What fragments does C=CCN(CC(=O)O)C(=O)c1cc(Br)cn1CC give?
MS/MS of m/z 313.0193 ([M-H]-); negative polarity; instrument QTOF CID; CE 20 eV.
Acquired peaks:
• 78.919 → 156,
• 96.045 → 236,
• 143.946 → 999,
• 171.977 → 147,
• 200.967 → 119,
• 240.999 → 310,
• 269.029 → 422,
• 313.019 → 846
